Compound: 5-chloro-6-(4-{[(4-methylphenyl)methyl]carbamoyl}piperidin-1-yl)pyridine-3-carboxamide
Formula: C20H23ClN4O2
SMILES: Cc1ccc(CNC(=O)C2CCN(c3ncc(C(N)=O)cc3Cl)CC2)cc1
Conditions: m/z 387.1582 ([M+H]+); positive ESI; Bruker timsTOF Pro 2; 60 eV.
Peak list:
mz,intensity
210.044,17
184.028,58
174.066,4
167.001,13
165.022,5
155.002,8
139.006,4
111.995,5
105.070,100
103.055,13
79.055,16
77.039,16
CCS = 195.3
